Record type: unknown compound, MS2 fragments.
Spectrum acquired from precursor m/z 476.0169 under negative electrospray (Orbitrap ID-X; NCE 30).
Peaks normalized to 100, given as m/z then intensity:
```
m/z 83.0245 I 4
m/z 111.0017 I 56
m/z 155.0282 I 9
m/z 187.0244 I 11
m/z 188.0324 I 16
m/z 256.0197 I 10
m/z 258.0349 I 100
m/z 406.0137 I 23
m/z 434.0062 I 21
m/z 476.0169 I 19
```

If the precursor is [M-H]-, then M = 476.0169 + 1.0073 = 477.0242 Da.
Formula: C15H13F6N3O4S2, -2.1 ppm, RDBE 8 (one of 213 candidates at 5 ppm).
Sub-formulas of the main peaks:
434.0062 C13H10F6N3O3S2-, loss of ketene (C2H2O)
406.0137 C14H11F3N3O4S2-, loss of CHF3
155.0282 C6H7N2OS-, loss of C9H5F6NO3S
111.0017 C4H3N2S-, loss of C11H9F6NO4S
Cleaved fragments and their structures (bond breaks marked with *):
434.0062 *Nc1nc(C)c(S(=O)(=O)Nc2ccc(C(O)(C(F)(F)F)C(F)(F)F)cc2)s1
155.0282 *c1sc(NC(C)=O)nc1C
111.0017 *Nc1nc(C)c(*)s1
The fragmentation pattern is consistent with CC(=O)Nc1nc(C)c(S(=O)(=O)Nc2ccc(C(O)(C(F)(F)F)C(F)(F)F)cc2)s1, formula C15H13F6N3O4S2.
Class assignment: Benzenoids > Benzene and substituted derivatives > Sulfanilides
